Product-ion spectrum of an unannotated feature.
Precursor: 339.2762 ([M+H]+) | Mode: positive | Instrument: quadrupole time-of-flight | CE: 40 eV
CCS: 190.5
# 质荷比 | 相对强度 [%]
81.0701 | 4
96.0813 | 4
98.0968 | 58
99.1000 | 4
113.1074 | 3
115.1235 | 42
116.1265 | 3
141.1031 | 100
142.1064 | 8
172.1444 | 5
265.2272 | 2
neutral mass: 338.2682
precursor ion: C18H35N4O2+
formula: C18H34N4O2
rdbe: 4
smiles: CCC1CCCCC1CNC(=O)N1CCCCC1CNC(=O)NC
name: N-[(2-ethylcyclohexyl)methyl]-2-{[(methylcarbamoyl)amino]methyl}piperidine-1-carboxamide
